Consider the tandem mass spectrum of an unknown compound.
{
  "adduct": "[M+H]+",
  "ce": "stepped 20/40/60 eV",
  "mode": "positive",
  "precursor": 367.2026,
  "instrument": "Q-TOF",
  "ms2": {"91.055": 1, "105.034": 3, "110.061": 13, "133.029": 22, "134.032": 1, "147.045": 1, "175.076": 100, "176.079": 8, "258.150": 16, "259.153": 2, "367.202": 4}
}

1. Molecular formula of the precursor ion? C22H27N2O3+
2. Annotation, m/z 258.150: C16H20NO2+
3. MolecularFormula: C22H26N2O3
4. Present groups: amide, benzene ring, pyridine, piperidine
5. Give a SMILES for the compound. Cc1cnccc1OC1CCN(C(=O)c2cccc3c2OCC3(C)C)CC1
